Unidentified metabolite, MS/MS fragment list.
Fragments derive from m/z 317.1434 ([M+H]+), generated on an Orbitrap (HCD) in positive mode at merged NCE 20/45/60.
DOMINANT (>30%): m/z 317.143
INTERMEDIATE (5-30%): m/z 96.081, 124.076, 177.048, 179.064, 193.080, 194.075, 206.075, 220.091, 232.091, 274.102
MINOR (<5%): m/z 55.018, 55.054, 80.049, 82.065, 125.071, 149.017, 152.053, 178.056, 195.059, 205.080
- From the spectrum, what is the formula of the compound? C16H20N4OS
- Predicted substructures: lactam; piperazine; thiophene; pyrimidine
- SMILES: CCc1nc(N2CCN3C(=O)CCC3C2)c2scc(C)c2n1
- Can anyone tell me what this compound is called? 2-{2-ethyl-7-methylthieno[3,2-d]pyrimidin-4-yl}-octahydropyrrolo[1,2-a]pyrazin-6-one
